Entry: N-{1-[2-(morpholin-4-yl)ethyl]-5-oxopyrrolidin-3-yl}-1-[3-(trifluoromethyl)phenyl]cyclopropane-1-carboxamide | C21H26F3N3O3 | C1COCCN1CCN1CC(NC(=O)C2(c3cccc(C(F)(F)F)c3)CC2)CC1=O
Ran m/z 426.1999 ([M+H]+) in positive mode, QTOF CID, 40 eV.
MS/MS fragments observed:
- large (>30%): 110.0605
- medium (5-30%): 426.2014,197.1295,339.1331
- small (<5%): 82.0654,114.0922
